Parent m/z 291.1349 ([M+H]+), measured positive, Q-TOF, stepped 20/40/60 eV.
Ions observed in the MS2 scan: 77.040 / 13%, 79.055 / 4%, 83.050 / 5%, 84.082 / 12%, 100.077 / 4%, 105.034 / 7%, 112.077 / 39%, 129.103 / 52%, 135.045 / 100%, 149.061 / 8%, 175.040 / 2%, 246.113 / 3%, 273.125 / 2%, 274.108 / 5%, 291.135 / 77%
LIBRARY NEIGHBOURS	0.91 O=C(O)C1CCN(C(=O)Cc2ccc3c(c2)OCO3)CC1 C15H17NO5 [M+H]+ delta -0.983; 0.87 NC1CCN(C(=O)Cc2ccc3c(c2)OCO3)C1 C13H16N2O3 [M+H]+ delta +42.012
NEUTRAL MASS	290.1267
FORMULA	C15H18N2O4
FRAGMENTS	135.045 C8H7O2+; 129.103 C6H13N2O+; 112.077 C6H10NO+; 84.082 C5H10N+; 77.040 C6H5+
RDBE	8
SMILES	CC1CN(C(=O)Cc2ccc3c(c2)OCO3)CC1C(N)=O
